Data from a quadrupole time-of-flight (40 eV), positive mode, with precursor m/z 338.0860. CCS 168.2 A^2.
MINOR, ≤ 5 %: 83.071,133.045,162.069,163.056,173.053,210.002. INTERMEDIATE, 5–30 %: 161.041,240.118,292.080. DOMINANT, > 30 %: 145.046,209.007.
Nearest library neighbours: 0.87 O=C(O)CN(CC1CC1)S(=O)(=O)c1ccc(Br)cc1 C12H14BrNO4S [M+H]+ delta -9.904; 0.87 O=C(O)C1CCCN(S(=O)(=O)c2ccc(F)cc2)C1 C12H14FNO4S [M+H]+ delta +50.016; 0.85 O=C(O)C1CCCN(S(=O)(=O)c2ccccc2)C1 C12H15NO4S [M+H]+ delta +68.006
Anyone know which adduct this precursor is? [M+H]+
Give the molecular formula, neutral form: C16H16FNO4S
What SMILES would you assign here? O=C(O)C1CCCN(S(=O)(=O)c2ccc3ccccc3c2F)C1
